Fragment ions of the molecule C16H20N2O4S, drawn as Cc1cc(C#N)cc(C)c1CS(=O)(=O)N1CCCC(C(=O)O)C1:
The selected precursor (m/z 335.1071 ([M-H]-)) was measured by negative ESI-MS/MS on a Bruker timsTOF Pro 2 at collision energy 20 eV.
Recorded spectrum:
S >30%: 148.0436 [C5H10NO2S-] 291.1171 [C15H19N2O2S-] 335.1062 [C16H19N2O4S-]
M 5-30%: 128.0711 [C6H10NO2-] 206.0280 [C10H8NO2S-]
W <5%: 130.0657 [C9H8N-] 271.1444
CCS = 178.2
